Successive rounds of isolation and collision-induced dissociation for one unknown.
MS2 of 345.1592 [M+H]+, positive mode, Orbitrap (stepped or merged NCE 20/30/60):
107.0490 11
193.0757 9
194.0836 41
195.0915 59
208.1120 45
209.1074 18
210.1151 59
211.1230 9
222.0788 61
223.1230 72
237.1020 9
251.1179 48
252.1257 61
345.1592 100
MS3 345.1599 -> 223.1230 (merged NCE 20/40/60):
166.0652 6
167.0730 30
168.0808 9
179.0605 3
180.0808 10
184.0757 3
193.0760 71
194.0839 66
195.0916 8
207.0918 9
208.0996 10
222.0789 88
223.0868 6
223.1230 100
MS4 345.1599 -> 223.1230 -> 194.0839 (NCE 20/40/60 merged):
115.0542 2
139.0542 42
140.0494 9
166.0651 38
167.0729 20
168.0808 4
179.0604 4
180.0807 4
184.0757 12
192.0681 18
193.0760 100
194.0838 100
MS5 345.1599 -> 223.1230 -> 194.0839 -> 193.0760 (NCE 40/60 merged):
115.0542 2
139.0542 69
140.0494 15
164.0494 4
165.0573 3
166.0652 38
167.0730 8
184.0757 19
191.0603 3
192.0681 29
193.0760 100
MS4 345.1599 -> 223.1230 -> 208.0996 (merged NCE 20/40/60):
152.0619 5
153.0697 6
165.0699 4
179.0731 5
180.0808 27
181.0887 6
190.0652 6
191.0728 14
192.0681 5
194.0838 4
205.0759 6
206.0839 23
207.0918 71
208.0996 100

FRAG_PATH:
C22H21N2O2+ -(C7H6O2)-> C15H15N2+ -(C2H5)-> C13H10N2+ -(H)-> C13H9N2+
C22H21N2O2+ -(C7H6O2)-> C15H15N2+ -(CH3)-> C14H12N2+
Formula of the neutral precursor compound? C22H20N2O2. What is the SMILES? CCn1c2ccccc2c2cc(NC(=O)COc3ccccc3)ccc21.
